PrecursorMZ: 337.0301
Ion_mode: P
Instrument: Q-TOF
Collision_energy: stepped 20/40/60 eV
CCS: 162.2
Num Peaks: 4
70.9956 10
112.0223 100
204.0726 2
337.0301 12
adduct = [M+H]+
candidate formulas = C9H12F4N2O3S2 (+0.8 ppm), C12H11F3N2O2S2 (+4.2 ppm), C7H9F5N6S2 (-6.6 ppm), C6H12Cl2F2N8S (-6.7 ppm); 118 CHNOPSFCl formulas within 10 ppm
formula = C12H11F3N2O2S2
smiles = Cc1nc(CNc2ccccc2S(=O)(=O)C(F)(F)F)cs1
name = N-[(2-methyl-1,3-thiazol-4-yl)methyl]-2-trifluoromethanesulfonylaniline
